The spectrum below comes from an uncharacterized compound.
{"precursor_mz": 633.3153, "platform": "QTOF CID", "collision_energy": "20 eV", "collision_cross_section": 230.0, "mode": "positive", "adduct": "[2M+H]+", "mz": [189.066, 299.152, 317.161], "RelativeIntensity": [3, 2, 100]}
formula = C16H20N4O3
smiles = CN(C)c1nc2cc(C(=O)NCCC3CCC(=O)N3)ccc2o1
